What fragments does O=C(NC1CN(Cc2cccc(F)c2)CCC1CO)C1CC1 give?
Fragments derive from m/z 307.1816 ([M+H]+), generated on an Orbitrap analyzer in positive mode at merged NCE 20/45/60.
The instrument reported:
69.033 14%
109.045 60%
114.091 7%
182.118 13%
204.118 5%
222.129 26%
289.171 5%
307.182 100%
